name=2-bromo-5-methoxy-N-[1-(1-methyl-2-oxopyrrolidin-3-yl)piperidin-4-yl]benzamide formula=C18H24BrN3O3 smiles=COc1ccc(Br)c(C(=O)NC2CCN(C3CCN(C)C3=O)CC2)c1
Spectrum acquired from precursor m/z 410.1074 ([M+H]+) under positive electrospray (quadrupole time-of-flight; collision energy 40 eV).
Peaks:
83.0727[3], 99.0920[23], 110.0965[33], 127.0868[100], 153.1396[3], 179.1174[4], 181.1340[39], 212.9550[36], 282.0121[3], 296.0278[6], 339.0708[16].
